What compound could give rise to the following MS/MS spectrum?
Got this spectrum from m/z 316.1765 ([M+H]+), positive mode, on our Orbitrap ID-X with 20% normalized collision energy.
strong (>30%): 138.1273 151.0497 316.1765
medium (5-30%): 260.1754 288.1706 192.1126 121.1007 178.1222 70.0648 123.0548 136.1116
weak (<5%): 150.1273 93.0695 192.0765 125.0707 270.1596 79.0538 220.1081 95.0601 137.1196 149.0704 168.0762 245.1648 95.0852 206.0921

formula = C16H21N5O2
groups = amide; pyrrolidine
smiles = Cc1cn2nnc(C(=O)N3CCCC3C3CCCC3)c2c(=O)[nH]1
